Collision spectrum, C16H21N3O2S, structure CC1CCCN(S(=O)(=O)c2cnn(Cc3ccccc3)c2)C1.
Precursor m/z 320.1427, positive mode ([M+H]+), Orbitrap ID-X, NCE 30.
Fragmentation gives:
Mass & abundance (%) & Ion \\
44.0493 & 2 & C2H6N+ \\
84.0804 & 7 & C5H10N+ \\
91.0539 & 100 & C7H7+ \\
98.0960 & 43 & C6H12N+ \\
99.1039 & 6 & C6H13N+ \\
221.0380 & 56 & C10H9N2O2S+ \\
320.1429 & 4 & C16H22N3O2S+ \\
